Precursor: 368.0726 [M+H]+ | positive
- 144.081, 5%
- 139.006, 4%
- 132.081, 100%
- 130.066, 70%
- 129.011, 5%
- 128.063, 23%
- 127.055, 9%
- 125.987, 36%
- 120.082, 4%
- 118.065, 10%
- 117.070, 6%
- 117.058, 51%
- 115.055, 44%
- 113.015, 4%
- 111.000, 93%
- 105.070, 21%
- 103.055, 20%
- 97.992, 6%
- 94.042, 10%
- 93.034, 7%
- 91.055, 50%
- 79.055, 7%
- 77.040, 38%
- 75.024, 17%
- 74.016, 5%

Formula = C17H18ClNO4S
Diagnostic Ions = 91.055 = benzyl/tropylium; 77.040 = phenyl
Groups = methoxy, sulfonamide, benzene ring, morpholine, aryl chloride
Smiles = O=S(=O)(c1ccc(Cl)cc1OC)N1CCOC(c2ccccc2)C1
Instrument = Bruker timsTOF Pro 2
Collision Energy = 60 eV
Ccs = 181.5
